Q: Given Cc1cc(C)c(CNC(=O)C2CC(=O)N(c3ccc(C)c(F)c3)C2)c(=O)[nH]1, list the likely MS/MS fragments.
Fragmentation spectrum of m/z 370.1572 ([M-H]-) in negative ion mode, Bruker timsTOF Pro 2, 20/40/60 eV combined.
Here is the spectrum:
{70.030, 5} {98.025, 100} {110.025, 3}
{122.061, 7} {124.056, 2} {235.089, 74}
{370.159, 6}
